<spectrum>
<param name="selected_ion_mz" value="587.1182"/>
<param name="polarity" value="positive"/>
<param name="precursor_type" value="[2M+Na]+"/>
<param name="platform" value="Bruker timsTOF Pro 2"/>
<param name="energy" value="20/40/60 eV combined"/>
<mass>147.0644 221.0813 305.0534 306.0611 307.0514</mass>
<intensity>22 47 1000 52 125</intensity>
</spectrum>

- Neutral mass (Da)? 282.0638
- What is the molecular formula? C13H12F2N2OS
- Annotation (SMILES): O=C(Cc1c(F)cccc1F)NCCc1nccs1
